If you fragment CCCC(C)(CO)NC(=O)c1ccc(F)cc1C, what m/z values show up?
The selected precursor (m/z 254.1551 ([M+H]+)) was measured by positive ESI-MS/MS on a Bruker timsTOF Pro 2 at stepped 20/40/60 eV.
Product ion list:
83.0295  14
109.0455  58 [C7H6F+]
111.0611  13 [C7H8F+]
137.0404  100 [C8H6FO+]
154.0669  43 [C8H9FNO+]
